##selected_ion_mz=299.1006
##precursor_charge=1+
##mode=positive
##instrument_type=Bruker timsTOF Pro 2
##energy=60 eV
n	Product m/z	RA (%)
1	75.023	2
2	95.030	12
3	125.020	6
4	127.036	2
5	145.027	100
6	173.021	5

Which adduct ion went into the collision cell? [M+H]+. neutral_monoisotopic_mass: 298.0929. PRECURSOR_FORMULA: C14H14F3N2O2+. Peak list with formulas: 173.021 C8H4F3O+; 145.027 C7H4F3+; 125.020 C7H3F2+. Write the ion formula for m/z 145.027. C7H4F3+. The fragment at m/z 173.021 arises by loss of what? C6H10N2O. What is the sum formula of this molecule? C14H13F3N2O2. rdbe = 8. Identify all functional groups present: amide; benzene ring; trifluoromethyl. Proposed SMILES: FC(F)(F)c1ccccc1C(=O)N(C)c1c(C)noc1C.
